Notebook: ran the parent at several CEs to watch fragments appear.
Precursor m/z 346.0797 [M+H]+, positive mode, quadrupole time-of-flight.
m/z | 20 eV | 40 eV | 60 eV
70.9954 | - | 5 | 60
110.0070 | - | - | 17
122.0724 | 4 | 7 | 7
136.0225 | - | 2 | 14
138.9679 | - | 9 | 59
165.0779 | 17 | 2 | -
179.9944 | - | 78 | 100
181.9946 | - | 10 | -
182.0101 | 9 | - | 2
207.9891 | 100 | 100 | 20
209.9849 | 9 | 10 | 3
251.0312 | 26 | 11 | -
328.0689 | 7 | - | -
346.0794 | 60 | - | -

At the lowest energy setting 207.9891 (C9H6NOS2+) is the base peak; at the highest, 179.9944 (C8H6NS2+) is.
Identify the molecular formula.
C15H15N5OS2
Give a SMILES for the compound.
Cc1nc(-c2ccsc2)sc1C(=O)NCCNc1ncccn1
